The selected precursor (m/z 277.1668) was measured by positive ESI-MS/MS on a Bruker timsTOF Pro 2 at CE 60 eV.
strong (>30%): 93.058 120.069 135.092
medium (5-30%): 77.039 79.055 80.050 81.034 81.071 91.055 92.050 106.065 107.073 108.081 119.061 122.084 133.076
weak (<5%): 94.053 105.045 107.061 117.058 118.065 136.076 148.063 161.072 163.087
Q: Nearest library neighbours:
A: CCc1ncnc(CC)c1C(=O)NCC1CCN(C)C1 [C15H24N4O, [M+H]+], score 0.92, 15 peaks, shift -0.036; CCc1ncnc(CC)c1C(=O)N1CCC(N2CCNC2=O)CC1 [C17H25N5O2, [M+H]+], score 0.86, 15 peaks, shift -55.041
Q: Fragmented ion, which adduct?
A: [M+H]+
Q: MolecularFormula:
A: C14H20N4O2
Q: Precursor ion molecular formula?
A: C14H21N4O2+
Q: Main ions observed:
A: 135.092 C8H11N2+, 133.076 C8H9N2+, 120.069 C7H8N2+, 119.061 C7H7N2+, 106.065 C7H8N+, 92.050 C6H6N+, 81.034 C5H5O+, 80.050 C5H6N+
Q: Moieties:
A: amide, lactam, pyrimidine
Q: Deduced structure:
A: CCc1ncnc(CC)c1C(=O)NCC1CNC(=O)C1
